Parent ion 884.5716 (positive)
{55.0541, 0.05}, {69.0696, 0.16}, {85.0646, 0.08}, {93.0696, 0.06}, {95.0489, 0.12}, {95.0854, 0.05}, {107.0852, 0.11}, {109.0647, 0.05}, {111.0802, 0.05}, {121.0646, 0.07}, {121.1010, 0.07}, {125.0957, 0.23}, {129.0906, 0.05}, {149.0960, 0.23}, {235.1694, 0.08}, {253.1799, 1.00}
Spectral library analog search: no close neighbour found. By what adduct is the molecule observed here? [M+NH4]+. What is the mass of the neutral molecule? 866.5392. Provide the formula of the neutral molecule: C47H78O14. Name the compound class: Fatty Acyls / Fatty acids and conjugates. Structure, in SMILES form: COC1CCC(OC2CC(C3(C)CCC4(CC(O)C(C)C(C(C)C=C(C)C(=O)C(C)CC(C)C(=O)O)O4)O3)OC3(OC(C4OC(O)(CO)C(C)CC4C)CC3C)C2C)OC1C. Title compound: Dianemycin. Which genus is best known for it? Streptomyces. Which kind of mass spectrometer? Orbitrap ID-X. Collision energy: merged NCE 15/20/60.
